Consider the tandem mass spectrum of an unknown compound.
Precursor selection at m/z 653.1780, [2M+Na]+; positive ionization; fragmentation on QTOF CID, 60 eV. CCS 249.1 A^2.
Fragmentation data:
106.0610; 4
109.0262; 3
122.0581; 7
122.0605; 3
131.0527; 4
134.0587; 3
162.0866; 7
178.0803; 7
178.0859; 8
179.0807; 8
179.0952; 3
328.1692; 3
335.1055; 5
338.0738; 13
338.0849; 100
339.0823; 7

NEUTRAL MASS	315.0941
PRECURSOR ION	C28H36F2N2NaO8S2+
FRAGMENTS	134.0587 C6H9NNaO+; 122.0605 C7H8NO+; 122.0581 C5H9NNaO+; 106.0610 C5H9NNa+
FORMULA	C14H18FNO4S
RDBE	6
GROUPS	amide; sulfone; alcohol; benzene ring; aryl fluoride
SMILES	c1(F)ccc(S(=O)(=O)C(C)C(=O)N(C)C2CC(O)C2)cc1
